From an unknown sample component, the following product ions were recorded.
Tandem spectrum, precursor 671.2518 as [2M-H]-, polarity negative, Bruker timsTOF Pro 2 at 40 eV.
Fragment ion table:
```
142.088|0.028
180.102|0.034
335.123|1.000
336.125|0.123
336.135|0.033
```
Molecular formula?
C14H19F3N2O4
Groups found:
carboxylic acid; amide; lactam; trifluoromethyl
Inferred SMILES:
C1CCCCC1(NC(=O)C1CC(=O)N(CC(F)(F)F)C1)C(=O)O
Structure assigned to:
1-[5-oxo-1-(2,2,2-trifluoroethyl)pyrrolidine-3-amido]cyclohexane-1-carboxylic acid
